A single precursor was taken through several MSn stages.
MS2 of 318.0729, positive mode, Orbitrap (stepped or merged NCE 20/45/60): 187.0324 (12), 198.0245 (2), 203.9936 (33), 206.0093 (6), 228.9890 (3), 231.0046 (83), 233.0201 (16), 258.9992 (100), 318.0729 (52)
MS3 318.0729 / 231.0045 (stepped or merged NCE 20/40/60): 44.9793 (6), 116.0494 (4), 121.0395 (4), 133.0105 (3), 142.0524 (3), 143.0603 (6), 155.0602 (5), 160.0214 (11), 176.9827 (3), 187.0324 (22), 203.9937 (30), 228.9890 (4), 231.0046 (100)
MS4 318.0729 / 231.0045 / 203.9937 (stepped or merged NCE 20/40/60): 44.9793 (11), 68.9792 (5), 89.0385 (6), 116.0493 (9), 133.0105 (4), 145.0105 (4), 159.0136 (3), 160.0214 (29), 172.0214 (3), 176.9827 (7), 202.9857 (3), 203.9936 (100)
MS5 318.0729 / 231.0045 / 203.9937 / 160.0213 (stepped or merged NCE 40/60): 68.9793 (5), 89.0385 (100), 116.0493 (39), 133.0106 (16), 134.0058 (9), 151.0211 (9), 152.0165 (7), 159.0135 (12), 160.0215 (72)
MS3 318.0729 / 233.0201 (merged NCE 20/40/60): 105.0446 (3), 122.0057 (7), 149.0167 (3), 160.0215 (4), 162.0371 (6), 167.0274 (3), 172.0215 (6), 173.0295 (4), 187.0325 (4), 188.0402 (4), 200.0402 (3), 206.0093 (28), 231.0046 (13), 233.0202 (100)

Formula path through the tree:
C15H16N3OS2+, minus C4H9NO gives C11H7N2S2+, minus CHN gives C10H6NS2+, minus CS gives C9H6NS+
C15H16N3OS2+, minus C4H7NO gives C11H9N2S2+
Which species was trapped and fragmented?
[M+H]+
State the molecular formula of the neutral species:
C15H15N3OS2
2D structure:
CC(C)NC(=O)c1sc2nc(-c3cccs3)ccc2c1N
